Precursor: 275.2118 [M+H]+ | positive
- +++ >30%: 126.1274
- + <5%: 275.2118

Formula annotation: C17H26N2O
Degree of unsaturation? 6
What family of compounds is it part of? Amino acids, peptides, and analogues
Connectivity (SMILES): CCCN1CCCCC1C(=O)Nc1c(C)cccc1C
Structure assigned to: Ropivacaine
Instrument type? Orbitrap ID-X
Which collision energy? NCE 30%
